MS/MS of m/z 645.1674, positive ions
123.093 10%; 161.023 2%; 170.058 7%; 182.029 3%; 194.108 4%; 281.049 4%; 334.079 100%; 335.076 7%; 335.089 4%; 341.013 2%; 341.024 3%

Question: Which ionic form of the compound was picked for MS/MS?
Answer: [2M+Na]+
Question: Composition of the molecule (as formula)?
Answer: C14H12F3N3O2
Question: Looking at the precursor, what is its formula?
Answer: C28H24F6N6NaO4+
Question: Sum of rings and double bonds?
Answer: 9
Question: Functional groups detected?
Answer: amide, benzene ring, trifluoromethyl
Question: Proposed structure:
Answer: c1(C(F)(F)F)ccc(=O)n(CCC(=O)Nc2ccccc2)n1
Question: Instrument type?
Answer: Bruker timsTOF Pro 2
Question: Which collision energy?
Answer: 60 eV
Question: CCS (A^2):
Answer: 239.0
